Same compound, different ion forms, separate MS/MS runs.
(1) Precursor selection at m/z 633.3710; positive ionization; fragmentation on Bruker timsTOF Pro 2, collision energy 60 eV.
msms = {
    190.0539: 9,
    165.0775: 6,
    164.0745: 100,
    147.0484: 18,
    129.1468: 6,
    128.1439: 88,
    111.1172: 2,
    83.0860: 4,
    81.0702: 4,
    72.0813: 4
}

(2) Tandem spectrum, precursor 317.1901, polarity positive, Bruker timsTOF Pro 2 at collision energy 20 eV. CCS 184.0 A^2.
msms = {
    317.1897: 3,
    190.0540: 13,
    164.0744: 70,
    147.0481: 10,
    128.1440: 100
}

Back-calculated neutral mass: 316.1819 from 633.3710 as [2M+H]+; 316.1828 from 317.1901 as [M+H]+.
Q: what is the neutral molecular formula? C15H28N2O3S
Main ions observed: from the [2M+H]+ precursor, 190.0539 C7H12NO3S+, 164.0745 C6H14NO2S+, 147.0484 C6H11O2S+, 128.1439 C8H18N+, 81.0702 C6H9+
Putative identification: rac-3-[(1R,2R)-2-(2,2-dimethylpropyl)cyclopropyl]-1-(6-methyl-1,1-dioxo-1lambda6-thian-3-yl)urea
Putative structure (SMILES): O=S1(=O)CC(NC(=O)NC2CC2CC(C)(C)C)CCC1C
